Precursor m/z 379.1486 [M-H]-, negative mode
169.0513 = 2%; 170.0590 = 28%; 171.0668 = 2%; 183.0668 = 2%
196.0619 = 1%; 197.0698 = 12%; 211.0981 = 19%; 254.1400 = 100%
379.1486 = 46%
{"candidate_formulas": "C22H24N2O2S (+0.1 ppm), C12H22F2N8O2S (+1.1 ppm), C16H30Cl2N4S (-2.5 ppm), C10H27F2N6O3PS (-3.2 ppm), C17H19F3N6O (-3.6 ppm); 55 CHNOPSFCl formulas within 5 ppm", "formula": "C17H19F3N6O", "fragments": "254.1400 C14H16N5-; 211.0981 C12H11N4-; 197.0698 C10H7N5-; 170.0590 C9H6N4-", "name": "Upadacitinib", "smiles": "CCC1CN(C(=O)NCC(F)(F)F)CC1c1cnc2cnc3[nH]ccc3n12", "instrument": "Orbitrap ID-X", "collision_energy": "stepped or merged NCE 20/30/60"}
